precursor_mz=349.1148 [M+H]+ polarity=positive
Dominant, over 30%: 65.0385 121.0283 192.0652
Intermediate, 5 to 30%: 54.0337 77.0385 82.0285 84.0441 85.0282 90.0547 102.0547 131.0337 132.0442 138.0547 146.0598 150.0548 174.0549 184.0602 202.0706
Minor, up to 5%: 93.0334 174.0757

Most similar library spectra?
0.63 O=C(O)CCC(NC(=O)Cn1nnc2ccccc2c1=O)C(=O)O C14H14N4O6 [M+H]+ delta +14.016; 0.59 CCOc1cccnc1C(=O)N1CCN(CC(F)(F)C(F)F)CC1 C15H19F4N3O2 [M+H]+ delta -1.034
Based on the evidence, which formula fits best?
C15H16N4O6
Telltale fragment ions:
77.0385 = phenyl
Molecular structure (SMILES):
n1nn(CCC(=O)NC(CCC(=O)O)C(=O)O)c(=O)c2ccccc12
Which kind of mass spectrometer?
Orbitrap ID-X, MSn scans merged into one pseudo-MS2
Which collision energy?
NCE 15/20/40/60 merged
